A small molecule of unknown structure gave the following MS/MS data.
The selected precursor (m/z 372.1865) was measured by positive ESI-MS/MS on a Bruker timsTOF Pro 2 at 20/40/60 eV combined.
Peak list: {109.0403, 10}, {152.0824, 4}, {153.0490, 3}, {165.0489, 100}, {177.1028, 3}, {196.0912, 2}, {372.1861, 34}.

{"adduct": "[M+H]+", "formula": "C19H25N5OS", "groups": "amide; imidazole; pyrazole; thiazole", "smiles": "Cc1cn2c(CN(C)C(=O)c3cc(C)n(C(C)C4CC4)n3)c(C)nc2s1"}
